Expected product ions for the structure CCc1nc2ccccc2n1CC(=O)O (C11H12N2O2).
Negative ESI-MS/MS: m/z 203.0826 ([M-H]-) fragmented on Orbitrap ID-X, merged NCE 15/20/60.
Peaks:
[143.0607] 63 / [144.0686] 15 / [159.0920] 100 / [176.0584] 3 / [203.0818] 14
